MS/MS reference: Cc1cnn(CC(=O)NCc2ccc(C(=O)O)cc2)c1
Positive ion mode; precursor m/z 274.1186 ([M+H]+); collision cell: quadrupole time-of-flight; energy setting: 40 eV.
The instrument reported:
77.0386 9
79.0547 2
91.0547 3
95.0607 23
107.0496 100
135.0445 75
199.0866 2
CCS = 170.4
